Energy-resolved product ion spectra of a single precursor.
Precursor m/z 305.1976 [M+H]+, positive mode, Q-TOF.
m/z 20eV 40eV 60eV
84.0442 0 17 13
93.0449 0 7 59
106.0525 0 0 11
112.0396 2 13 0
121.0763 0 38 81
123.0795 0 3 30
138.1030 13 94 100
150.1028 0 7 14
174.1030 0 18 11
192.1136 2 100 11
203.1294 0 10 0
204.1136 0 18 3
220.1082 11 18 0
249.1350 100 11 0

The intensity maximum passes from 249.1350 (C12H17N4O2+) at low energy to 138.1030 (C7H12N3+) at high energy.
formula: C16H24N4O2
smiles: CC(C)c1nccnc1NC(=O)C1CC(=O)N(C(C)(C)C)C1
